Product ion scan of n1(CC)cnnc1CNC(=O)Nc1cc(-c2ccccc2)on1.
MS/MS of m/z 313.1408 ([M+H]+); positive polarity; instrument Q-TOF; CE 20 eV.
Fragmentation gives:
313.1415 | 318 [C15H17N6O2+],
187.0508 | 229 [C10H7N2O2+],
161.0715 | 94 [C9H9N2O+],
153.0777 | 795 [C6H9N4O+],
127.0984 | 999 [C5H11N4+],
110.0719 | 59 [C5H8N3+],
98.0720 | 73 [C4H8N3+]
Ion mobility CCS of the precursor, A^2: 180.4
